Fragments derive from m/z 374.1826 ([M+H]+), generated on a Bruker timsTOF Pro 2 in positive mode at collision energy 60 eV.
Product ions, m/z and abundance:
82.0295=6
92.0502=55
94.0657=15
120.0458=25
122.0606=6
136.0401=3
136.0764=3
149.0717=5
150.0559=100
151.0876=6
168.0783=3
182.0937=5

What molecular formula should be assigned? C18H23N5O4
Deduced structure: COc1nc(C)ccc1C(=O)NC1CCN(c2cc(=O)n(C)c(=O)n2C)C1
